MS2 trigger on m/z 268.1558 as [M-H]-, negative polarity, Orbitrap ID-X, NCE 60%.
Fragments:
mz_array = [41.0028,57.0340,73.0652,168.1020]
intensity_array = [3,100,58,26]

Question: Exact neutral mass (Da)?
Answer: 269.1627
Question: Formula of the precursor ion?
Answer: C14H22NO4-
Question: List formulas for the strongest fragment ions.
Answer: 57.0340 C3H5O-, 41.0028 C2HO-
Question: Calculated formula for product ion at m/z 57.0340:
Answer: C3H5O-
Question: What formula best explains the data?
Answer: C14H23NO4
Question: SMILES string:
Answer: CC(C)(C)OC(=O)N1CC(C(=O)O)C2(CCCC2)C1
